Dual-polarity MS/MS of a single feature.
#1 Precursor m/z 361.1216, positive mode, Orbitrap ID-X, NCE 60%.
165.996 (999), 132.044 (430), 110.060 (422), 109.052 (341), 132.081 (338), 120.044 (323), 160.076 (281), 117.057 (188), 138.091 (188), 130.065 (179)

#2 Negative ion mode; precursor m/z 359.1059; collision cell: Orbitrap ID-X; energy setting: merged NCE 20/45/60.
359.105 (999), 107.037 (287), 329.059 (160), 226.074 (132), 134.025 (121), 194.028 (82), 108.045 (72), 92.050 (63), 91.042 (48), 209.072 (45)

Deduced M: 360.1143 from 361.1216 as [M+H]+; 360.1132 from 359.1059 as [M-H]-.
Question: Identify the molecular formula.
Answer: C18H20N2O4S
Question: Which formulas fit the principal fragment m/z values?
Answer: from the [M-H]- precursor, 329.059 C16H13N2O4S-, 226.074 C13H10N2O2-, 194.028 C9H8NO2S-, 134.025 C7H4NO2-, 107.037 C6H5NO-
Question: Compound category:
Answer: Benzene and substituted derivatives / Anilides
Question: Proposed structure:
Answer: c1cccc(NC(=O)c2ccccc2NS(=O)(=O)C2CC2)c1OCC
